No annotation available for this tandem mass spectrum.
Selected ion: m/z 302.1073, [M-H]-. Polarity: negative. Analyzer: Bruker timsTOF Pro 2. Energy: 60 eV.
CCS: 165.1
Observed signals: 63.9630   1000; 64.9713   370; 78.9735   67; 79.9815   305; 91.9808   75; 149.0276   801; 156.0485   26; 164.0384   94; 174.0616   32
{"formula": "C13H21NO5S", "smiles": "COCC1(S(=O)(=O)N2CCC3(C(=O)O)CCCC23)CC1"}
